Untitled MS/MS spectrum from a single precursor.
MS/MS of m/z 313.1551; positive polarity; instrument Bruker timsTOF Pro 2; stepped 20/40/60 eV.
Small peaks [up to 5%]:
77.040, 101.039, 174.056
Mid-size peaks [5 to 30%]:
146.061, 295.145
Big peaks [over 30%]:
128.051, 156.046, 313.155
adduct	[M+H]+
formula	C18H20N2O3
smiles	C1CCC(CCC(=O)O)CN1C(=O)c1cc2ccccc2cn1
name	3-[1-(isoquinoline-3-carbonyl)piperidin-3-yl]propanoic acid
